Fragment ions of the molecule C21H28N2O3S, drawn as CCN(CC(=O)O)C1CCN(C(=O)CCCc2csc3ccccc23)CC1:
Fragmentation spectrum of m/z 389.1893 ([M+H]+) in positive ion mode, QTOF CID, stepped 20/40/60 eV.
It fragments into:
389.1899 <100> C21H29N2O3S+
286.1269 <12> C17H20NOS+
203.0533 <91> C12H11OS+
187.1443 <4> C9H19N2O2+
185.0425 <18> C12H9S+
184.0345 <3> C12H8S+
175.0583 <19> C11H11S+
161.0424 <5> C10H9S+
147.0269 <42> C9H7S+
142.0781 <3>
134.0186 <3> C8H6S+
116.0711 <4> C5H10NO2+
104.0712 <3> C4H10NO2+
84.0815 <26> C5H10N+
